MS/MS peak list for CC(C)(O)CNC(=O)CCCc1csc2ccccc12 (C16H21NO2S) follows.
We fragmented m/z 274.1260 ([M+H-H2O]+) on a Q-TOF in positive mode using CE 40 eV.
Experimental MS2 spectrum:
147.027	100	C9H7S+
185.042	30	C12H9S+
175.059	28	C11H11S+
203.053	20	C12H11OS+
161.043	16	C10H9S+
72.081	14	C4H10N+
142.078	12
134.019	8	C8H6S+
